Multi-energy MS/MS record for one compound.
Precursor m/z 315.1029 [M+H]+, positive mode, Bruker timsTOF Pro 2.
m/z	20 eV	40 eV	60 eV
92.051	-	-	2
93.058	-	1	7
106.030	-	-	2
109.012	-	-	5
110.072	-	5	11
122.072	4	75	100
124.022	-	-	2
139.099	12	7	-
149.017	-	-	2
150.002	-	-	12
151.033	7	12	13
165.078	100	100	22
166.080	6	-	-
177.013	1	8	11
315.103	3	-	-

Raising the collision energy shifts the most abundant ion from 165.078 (C7H9N4O+) to 122.072 (C6H8N3+).
Q: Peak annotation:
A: 177.013 C8H5N2OS+, 165.078 C7H9N4O+, 151.033 C7H7N2S+, 139.099 C6H11N4+, 122.072 C6H8N3+, 110.072 C5H8N3+
Q: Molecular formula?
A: C14H14N6OS
Q: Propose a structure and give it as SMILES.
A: O=C(NCc1nnc2n1CCC2)Nc1nc2ccccc2s1
